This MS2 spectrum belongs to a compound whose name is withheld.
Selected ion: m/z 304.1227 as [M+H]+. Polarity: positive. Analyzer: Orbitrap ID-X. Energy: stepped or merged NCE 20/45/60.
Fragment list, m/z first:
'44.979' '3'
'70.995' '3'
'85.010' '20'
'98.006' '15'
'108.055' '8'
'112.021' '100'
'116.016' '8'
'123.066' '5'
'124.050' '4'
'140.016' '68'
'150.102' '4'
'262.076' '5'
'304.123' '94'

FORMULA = C14H17N5OS
SMILES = CC(C)c1nn(C)cc1-c1noc(CCc2cscn2)n1
